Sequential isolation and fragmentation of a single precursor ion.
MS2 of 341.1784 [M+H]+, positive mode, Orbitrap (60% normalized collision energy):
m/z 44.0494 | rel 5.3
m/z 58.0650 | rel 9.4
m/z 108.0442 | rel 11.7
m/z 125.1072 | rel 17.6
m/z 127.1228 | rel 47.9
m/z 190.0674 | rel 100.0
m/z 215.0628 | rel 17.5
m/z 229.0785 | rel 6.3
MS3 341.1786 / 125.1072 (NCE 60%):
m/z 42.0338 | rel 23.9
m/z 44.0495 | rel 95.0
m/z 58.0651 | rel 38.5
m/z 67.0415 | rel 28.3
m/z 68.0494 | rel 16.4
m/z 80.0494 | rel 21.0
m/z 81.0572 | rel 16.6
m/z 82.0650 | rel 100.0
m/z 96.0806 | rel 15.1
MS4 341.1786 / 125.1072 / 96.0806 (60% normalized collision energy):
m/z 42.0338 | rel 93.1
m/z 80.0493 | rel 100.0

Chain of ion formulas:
C16H23F2N4O2+, minus C9H10F2N2O2 gives C7H13N2+, minus CH3N gives C6H10N+
{"formula": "C16H22F2N4O2", "smiles": "CN1CC2CN(C(=O)NCc3cc(OCC(F)F)ccn3)CC2C1"}
